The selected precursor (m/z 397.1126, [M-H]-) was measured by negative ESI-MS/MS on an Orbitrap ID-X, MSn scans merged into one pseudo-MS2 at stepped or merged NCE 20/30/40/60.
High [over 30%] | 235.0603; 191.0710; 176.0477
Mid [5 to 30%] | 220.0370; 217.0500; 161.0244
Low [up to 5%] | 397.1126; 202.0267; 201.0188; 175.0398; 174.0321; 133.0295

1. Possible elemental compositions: C15H22N6O3S2 (+1.0 ppm), C25H19ClN2O (+3.2 ppm), C18H22O10 (-3.6 ppm), C17H29Cl2O4P (+4.6 ppm); 92 CHNOPSFCl formulas within 5 ppm
2. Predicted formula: C18H22O10
3. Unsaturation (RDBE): 8
4. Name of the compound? Cnidioside B
5. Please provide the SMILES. OCC1OC(Oc2c(CCC(=O)O)cc3ccoc3c2OC)C(O)C(O)C1O
